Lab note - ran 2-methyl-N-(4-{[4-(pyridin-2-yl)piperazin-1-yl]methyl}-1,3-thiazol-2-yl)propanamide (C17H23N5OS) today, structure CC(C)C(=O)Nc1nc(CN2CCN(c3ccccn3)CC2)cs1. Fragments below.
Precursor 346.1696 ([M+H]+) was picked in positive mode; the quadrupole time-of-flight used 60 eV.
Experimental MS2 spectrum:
strong (>30%): 78.0343 [C5H4N+] 113.0174 [C4H5N2S+] 121.0765 [C7H9N2+]
medium (5-30%): 70.9953 86.0064 [C3H4NS+] 94.0660 95.0606 [C5H7N2+] 107.0602 [C6H7N2+] 119.0600 [C7H7N2+] 147.0924 [C9H11N2+]
weak (<5%): 69.0450 80.0504 [C5H6N+] 84.0693 [C4H8N2+] 96.0811 132.0666 [C8H8N2+] 133.0737 [C8H9N2+] 134.0709 [C7H8N3+] 145.0762 [C9H9N2+] 158.0819 [C10H10N2+]
Ion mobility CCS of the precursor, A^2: 187.2
